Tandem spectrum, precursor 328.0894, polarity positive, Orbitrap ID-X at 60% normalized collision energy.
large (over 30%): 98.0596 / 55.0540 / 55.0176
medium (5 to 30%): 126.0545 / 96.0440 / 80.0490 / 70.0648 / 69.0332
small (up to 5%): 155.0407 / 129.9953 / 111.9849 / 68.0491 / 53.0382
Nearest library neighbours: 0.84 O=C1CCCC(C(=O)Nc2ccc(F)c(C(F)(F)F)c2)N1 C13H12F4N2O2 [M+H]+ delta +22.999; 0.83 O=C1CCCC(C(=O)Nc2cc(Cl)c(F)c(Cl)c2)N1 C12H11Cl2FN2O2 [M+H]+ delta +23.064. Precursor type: [M+H]+. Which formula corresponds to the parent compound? C14H12F3N3O3. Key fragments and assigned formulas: 98.0596 C5H8NO+; 96.0440 C5H6NO+; 80.0490 C5H6N+; 70.0648 C4H8N+; 69.0332 C4H5O+; 68.0491 C4H6N+; 55.0540 C4H7+; 55.0176 C3H3O+. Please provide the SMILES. O=C1CC(c2nc(-c3cc(OC(F)F)ccc3F)no2)CCN1. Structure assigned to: 4-{3-[5-(difluoromethoxy)-2-fluorophenyl]-1,2,4-oxadiazol-5-yl}piperidin-2-one.
